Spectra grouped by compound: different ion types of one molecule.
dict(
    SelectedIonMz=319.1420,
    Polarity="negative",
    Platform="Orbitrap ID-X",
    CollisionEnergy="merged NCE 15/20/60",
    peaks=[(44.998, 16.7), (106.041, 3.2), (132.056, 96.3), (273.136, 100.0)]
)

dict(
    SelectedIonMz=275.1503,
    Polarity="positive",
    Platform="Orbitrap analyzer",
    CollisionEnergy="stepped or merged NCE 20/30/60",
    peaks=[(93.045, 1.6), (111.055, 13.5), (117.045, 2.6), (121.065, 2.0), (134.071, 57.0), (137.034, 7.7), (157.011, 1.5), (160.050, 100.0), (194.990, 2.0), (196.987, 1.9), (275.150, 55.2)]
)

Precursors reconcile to 274.1438 from 319.1420 as [M+HCOO]-; 274.1430 from 275.1503 as [M+H]+.
{"formula": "C14H18N4O2", "fragments": "from the [M+HCOO]- precursor, 273.136 C14H17N4O2-, 132.056 C7H6N3-", "smiles": "CC1(NC(=O)Nc2ccn3ccnc3c2)CCCOC1"}
